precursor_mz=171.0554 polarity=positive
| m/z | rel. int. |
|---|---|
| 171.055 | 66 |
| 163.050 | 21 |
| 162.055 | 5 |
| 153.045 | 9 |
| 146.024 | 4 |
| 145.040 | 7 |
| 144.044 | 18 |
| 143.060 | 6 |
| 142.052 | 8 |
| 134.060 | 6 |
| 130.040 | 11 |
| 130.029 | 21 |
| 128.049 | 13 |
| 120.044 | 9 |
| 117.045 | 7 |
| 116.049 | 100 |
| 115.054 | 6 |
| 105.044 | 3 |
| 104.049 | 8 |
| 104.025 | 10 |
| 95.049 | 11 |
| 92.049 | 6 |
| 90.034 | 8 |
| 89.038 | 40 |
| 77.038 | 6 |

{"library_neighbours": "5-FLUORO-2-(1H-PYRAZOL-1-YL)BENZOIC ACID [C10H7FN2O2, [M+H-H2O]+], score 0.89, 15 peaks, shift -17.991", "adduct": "[M+H-H2O]+", "formula": "C10H8N2O2", "rdbe": "8", "name": "2-(1H-pyrazol-1-yl)benzoic acid", "smiles": "OC(=O)c1ccccc1-n1cccn1", "instrument": "Orbitrap ID-X", "collision_energy": "NCE 45"}
